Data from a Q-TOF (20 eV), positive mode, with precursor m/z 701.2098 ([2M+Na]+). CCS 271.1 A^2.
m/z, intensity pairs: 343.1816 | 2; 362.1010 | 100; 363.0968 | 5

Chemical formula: C19H17NO5. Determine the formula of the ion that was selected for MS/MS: C38H34N2NaO10+. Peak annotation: 362.1010 C19H17NNaO5+. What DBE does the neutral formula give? 12.
